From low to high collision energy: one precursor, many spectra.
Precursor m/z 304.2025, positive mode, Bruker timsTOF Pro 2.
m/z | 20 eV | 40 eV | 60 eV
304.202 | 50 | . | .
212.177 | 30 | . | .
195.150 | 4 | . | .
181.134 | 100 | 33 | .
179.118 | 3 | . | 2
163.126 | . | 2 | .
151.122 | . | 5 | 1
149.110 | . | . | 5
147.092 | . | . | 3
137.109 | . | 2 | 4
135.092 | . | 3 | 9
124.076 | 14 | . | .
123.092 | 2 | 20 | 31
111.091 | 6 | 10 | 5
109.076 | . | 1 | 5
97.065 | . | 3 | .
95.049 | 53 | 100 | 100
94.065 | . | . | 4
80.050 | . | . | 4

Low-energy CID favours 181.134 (C10H17N2O+), whereas high-energy CID favours 95.049 (C6H7O+).
adduct: [M+H]+
fragments: 181.134 C10H17N2O+; 124.076 C7H10NO+; 123.092 C7H11N2+; 95.049 C6H7O+
formula: C17H25N3O2
smiles: Cc1nn(C)c(C)c1C1OCCC1CNCc1ccoc1C
name: [(2-methylfuran-3-yl)methyl]({[(2S,3R)-2-(1,3,5-trimethyl-1H-pyrazol-4-yl)oxolan-3-yl]methyl})amine
